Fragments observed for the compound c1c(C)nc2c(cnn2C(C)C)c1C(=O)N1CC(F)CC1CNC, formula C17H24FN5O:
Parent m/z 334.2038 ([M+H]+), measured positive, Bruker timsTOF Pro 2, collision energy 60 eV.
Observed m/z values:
Dominant (> 30 %) at m/z 174.103 [C10H12N3+] 134.072 [C7H8N3+] 132.056 [C7H6N3+].
Intermediate (5–30 %) at m/z 160.051 [C8H6N3O+] 106.065 106.040 105.045 102.072 [C5H9FN+] 82.065 [C5H8N+] 78.034 [C5H4N+] 77.039.
Minor (≤ 5 %) at m/z 261.114 [C13H14FN4O+] 202.097 [C11H12N3O+] 191.092 159.078 117.045 [C7H5N2+] 108.056 107.061 80.051 79.054 [C6H7+].
Collision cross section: 189.0
